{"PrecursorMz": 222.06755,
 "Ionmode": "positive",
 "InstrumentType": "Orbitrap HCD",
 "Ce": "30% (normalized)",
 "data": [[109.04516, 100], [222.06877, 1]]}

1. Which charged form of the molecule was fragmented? [M+H]+
2. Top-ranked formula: C10H8FN3O2
3. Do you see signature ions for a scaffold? 109.04516 = fluorobenzyl
4. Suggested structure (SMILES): O=C(O)c1cn(Cc2cccc(F)c2)nn1
